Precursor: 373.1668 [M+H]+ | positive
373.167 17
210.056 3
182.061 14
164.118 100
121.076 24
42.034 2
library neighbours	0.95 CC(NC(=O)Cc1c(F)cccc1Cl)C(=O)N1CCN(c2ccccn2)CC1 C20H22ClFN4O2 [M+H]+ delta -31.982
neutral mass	372.1598
formula	C19H21FN4O3
name	2-(4-FLUOROPHENOXY)-N-{2-OXO-2-[4-(PYRIDIN-2-YL)PIPERAZIN-1-YL]ETHYL}ACETAMIDE
smiles	O=C(COc1ccc(F)cc1)NCC(=O)N1CCN(c2ccccn2)CC1
instrument	Orbitrap ID-X
collision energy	NCE 30%
